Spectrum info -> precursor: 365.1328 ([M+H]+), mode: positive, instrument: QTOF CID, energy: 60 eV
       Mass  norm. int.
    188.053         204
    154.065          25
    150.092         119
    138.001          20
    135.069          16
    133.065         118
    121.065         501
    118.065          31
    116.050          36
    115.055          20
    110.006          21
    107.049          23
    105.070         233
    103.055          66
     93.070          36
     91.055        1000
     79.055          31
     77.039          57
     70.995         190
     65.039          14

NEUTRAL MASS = 364.1245
CANDIDATE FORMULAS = C21H20N2O2S (+2.7 ppm), C12H17N10O2P (-5.0 ppm), C17H26ClFO3S (-5.5 ppm); 111 CHNOPSFCl formulas within 10 ppm
FORMULA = C21H20N2O2S
FRAGMENTS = 188.053 C11H10NS+, 150.092 C9H12NO+, 121.065 C8H9O+, 105.070 C8H9+, 91.055 C7H7+
DIAGNOSTIC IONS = 91.055 = benzyl/tropylium; 77.039 = phenyl
GROUPS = amide, phenol, benzene ring, thiazole
NAME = 2-(2-benzyl-1,3-thiazol-4-yl)-1-(7-hydroxy-1,2,3,4-tetrahydroisoquinolin-2-yl)ethan-1-one
SMILES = O=C(Cc1csc(Cc2ccccc2)n1)N1CCc2ccc(O)cc2C1
